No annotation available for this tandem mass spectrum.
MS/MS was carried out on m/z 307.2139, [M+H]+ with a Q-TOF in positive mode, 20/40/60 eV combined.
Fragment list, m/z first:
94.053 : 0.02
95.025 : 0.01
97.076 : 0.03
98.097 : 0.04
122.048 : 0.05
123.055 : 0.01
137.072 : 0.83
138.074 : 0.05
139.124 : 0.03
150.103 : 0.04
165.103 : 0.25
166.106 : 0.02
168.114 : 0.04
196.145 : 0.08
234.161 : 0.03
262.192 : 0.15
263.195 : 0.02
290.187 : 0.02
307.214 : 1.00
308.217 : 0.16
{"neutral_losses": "CH3NO (formamide (or NH3 + CO)) to 262.192", "formula": "C16H26N4O2", "smiles": "CCn1nc(C(C)C)cc1C(=O)N(C)C1(C(N)=O)CCCC1", "name": "N-(1-carbamoylcyclopentyl)-1-ethyl-N-methyl-3-(propan-2-yl)-1H-pyrazole-5-carboxamide"}
